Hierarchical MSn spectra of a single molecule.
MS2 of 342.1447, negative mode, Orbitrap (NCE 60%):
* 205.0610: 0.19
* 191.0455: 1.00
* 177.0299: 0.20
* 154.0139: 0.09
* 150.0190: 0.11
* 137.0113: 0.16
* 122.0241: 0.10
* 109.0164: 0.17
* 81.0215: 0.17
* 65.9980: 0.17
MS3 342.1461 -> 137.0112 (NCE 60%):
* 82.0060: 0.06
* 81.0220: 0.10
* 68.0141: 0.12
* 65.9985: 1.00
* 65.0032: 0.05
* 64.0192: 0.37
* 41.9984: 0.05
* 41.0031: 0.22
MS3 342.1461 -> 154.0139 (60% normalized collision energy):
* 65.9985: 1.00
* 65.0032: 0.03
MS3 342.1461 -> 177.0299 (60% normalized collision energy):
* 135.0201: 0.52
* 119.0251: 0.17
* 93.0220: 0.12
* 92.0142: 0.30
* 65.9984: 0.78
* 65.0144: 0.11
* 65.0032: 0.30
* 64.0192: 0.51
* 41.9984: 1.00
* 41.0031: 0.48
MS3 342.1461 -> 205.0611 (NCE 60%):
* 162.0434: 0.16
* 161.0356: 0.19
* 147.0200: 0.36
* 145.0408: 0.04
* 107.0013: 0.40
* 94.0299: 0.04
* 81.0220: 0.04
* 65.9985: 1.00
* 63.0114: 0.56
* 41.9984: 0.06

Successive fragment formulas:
C18H20N3O4- -(C12H17N2O)-> C6H3NO3-
C18H20N3O4- -(C10H15NO)-> C8H5N2O3-
C18H20N3O4- -(C8H11NO)-> C10H9N2O3-
- State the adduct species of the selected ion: [M-H]-
- Empirical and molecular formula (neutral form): C18H21N3O4
- Please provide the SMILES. O=c1cc(OC)c(C(=O)N2CCN(c3cccc(OC)c3)CC2)c[nH]1
